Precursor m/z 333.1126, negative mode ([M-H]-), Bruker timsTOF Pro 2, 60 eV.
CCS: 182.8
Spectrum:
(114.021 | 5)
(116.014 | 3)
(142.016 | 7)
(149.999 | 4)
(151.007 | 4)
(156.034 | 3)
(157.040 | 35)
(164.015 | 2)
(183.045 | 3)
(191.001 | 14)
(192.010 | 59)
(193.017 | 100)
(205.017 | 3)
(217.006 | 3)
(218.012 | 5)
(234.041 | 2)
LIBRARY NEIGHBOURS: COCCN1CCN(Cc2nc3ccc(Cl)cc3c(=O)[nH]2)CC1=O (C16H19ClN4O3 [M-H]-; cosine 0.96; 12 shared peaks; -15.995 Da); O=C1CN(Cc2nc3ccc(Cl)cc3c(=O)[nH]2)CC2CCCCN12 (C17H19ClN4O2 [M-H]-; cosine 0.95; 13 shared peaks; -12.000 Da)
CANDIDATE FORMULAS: C16H19ClN4O2 (+0.7 ppm), C13H19F5O4 (-1.4 ppm), C12H20FN4O4P (-2.2 ppm), C13H25ClF2O3S (+5.3 ppm); 75 CHNOPSFCl formulas within 10 ppm
FORMULA: C16H19ClN4O2
GROUPS: lactam; tertiary amine; benzene ring; piperazine; pyrimidine; aryl chloride
SMILES: CC(C)N1CCN(Cc2nc3ccc(Cl)cc3c(=O)[nH]2)CC1=O
